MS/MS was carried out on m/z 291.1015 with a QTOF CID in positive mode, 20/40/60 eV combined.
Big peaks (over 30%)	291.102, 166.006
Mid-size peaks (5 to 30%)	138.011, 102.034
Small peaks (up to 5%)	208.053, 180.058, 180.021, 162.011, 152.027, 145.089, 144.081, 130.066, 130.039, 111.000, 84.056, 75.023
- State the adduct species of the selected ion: [M+H]+
- Neutral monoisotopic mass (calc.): 290.0934
- Proposed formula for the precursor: C14H16ClN4O+
- Which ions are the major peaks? 166.006 C8H5ClNO+, 138.011 C7H5ClN+, 102.034 C7H4N+
- Fragment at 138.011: C7H5ClN+
- Which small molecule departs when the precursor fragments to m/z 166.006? C6H11N3
- Neutral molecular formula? C14H15ClN4O
- Degree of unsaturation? 9
- Can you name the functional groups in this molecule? amide, benzene ring, aryl chloride
- Suggested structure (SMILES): Cn1nncc1C(=O)N1CCCCc2ccc(Cl)cc21
